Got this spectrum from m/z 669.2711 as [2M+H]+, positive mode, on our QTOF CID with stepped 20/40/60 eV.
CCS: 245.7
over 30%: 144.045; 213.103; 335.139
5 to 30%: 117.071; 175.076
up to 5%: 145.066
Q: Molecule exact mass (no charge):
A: 334.1317
Q: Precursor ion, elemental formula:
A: C40H37N4O6+
Q: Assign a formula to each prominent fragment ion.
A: 335.139 C20H19N2O3+; 213.103 C13H13N2O+; 175.076 C11H11O2+; 144.045 C9H6NO+; 117.071 C9H9+
Q: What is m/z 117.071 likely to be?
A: C9H9+
Q: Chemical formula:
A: C20H18N2O3
Q: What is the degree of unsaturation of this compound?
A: 13
Q: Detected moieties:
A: amide, nitrile, benzene ring, pyrrolidine
Q: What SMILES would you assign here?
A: N#CCc1cccc(C(=O)N2CCCC2c2ccc3c(c2)OCO3)c1
